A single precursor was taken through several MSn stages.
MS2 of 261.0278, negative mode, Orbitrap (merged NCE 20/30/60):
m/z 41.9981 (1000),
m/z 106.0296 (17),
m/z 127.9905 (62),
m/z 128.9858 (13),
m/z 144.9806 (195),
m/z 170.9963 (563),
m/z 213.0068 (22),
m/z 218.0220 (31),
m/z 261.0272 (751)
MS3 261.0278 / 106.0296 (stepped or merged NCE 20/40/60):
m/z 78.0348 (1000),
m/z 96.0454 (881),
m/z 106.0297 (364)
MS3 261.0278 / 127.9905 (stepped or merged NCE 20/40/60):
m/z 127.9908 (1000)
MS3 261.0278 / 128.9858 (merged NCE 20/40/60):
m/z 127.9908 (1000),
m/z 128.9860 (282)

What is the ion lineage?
C9H10ClN2O5-, minus C5H8O4 gives C4H2ClN2O-
{"adduct": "[M-H]-", "formula": "C9H11ClN2O5", "name": "5-Chloro-2'-deoxyuridine", "smiles": "O=c1[nH]c(=O)n(C2CC(O)C(CO)O2)cc1Cl"}
